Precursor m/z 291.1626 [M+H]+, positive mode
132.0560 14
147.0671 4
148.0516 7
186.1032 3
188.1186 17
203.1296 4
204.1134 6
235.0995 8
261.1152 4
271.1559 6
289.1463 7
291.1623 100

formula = C15H19FN4O
smiles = CC(C)(F)c1nc(-c2ccc(N3CCCCC3)nc2)no1
instrument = Bruker timsTOF Pro 2
collision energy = stepped 20/40/60 eV
